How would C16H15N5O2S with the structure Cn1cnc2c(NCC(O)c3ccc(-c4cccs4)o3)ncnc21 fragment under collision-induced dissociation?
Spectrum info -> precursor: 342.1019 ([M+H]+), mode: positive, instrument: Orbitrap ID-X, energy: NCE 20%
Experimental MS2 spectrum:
strong (>30%): 212.0928 324.0907
medium (5-30%): 151.0612 174.0370 240.0877
weak (<5%): 110.9897 192.0877 306.0805
